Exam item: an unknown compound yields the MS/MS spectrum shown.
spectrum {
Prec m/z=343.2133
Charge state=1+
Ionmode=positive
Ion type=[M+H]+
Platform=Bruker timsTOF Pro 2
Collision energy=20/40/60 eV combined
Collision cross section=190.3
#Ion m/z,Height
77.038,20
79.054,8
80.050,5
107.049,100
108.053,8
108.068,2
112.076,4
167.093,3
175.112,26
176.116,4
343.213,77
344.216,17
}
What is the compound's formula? C19H26N4O2. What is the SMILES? C1CCCC1Oc1cccc(CN2CC(OC)C(c3c[nH]nn3)C2)c1. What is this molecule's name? 4-[(3S,4S)-1-{[3-(cyclopentyloxy)phenyl]methyl}-4-methoxypyrrolidin-3-yl]-1H-1,2,3-triazole.
